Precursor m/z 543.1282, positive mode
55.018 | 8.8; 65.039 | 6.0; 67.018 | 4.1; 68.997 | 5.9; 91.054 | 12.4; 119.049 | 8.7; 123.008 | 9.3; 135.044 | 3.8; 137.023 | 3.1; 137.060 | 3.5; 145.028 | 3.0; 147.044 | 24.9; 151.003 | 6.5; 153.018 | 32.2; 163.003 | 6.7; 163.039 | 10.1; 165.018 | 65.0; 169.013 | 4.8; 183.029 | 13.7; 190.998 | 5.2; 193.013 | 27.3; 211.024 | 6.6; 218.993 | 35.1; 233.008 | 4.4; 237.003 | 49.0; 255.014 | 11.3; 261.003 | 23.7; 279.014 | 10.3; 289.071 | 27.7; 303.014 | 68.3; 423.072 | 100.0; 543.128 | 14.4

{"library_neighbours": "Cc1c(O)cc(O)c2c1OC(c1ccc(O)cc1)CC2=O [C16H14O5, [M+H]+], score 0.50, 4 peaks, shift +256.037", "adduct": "[M+H]+", "candidate_formulas": "C30H22O10 (-0.7 ppm), C16H24F5N4O9P (+1.5 ppm), C26H22Cl2F2N6O (+1.7 ppm), C31H24ClFN2O2S (-4.0 ppm); 355 CHNOPSFCl formulas within 5 ppm", "formula": "C30H22O10", "precursor_ion": "C30H23O10+", "class": "Flavonoids / Biflavonoids and polyflavonoids", "np_class": "Shikimates and Phenylpropanoids / Flavonoids", "smiles": "O=C1CC(c2ccc(O)cc2)Oc2cc(O)c(-c3c(O)cc(O)c4c3OC(c3ccc(O)cc3)CC4=O)c(O)c21", "name": "Rhusflavone", "reported_from": "Toxicodendron succedaneum, Toxicodendron sylvestre", "instrument": "Orbitrap ID-X, MSn scans merged into one pseudo-MS2", "collision_energy": "stepped or merged NCE 20/30/40/60"}
